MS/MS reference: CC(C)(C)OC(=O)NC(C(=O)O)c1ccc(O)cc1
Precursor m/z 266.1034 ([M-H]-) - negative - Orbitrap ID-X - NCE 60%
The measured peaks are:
mz,intensity
93.035,100
120.046,59
57.034,19
73.066,12
118.030,8
41.998,5
148.041,5
121.030,4
